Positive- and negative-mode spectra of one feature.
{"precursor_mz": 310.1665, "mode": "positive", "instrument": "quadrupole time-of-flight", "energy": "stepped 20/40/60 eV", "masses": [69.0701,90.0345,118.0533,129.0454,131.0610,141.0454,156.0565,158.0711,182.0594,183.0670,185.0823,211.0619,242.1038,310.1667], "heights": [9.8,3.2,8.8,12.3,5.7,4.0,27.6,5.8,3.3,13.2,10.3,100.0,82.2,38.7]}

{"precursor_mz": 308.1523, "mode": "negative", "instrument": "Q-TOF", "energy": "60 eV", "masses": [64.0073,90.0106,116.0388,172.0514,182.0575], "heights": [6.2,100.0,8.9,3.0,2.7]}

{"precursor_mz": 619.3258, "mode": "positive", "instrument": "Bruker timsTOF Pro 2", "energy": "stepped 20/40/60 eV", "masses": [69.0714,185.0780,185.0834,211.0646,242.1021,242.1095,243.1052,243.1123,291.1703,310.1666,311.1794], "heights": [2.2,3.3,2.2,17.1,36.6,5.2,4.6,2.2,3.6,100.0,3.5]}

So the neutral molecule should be 309.1592 from 310.1665 as [M+H]+; 309.1596 from 308.1523 as [M-H]-; 309.1593 from 619.3258 as [2M+H]+.
- Candidate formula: C17H19N5O
- Dominant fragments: from the [2M+H]+ precursor, 310.1666 C17H20N5O+, 242.1021 C12H12N5O+
- Structural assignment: O=C(c1ccc(-n2ncc(C#N)c2N)cc1)N(C)C(C)C1CC1
